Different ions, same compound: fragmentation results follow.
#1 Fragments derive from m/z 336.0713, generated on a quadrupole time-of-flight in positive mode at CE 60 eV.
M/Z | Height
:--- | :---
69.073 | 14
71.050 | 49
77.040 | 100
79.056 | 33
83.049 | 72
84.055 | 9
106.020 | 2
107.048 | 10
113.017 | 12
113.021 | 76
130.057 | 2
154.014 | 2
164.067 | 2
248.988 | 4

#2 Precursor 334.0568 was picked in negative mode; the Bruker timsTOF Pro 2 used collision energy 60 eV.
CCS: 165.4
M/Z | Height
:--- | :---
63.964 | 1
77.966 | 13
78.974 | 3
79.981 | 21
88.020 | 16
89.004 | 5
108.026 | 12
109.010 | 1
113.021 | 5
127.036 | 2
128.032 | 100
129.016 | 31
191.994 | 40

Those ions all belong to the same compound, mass 335.0640 from 336.0713 as [M+H]+, 335.0641 from 334.0568 as [M-H]-.
1. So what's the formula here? C13H15F2NO5S
2. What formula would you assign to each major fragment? from the [M-H]- precursor, 113.021 C6H3F2-, 79.981 H2NO2S-, 78.974 HNO2S-, 77.966 NO2S-
3. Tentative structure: O=C(O)CC1(NS(=O)(=O)c2ccc(F)c(F)c2)CCOCC1
4. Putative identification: 2-[4-(3,4-difluorobenzenesulfonamido)oxan-4-yl]acetic acid
